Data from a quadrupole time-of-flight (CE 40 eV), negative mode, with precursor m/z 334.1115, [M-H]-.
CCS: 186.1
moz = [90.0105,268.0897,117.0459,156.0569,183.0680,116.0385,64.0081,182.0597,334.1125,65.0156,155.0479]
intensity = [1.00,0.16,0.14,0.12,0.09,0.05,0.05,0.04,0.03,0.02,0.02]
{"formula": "C18H14FN5O", "smiles": "c1cc(F)ccc1CNC(=O)c1ccc(-n2ncc(C#N)c2N)cc1"}
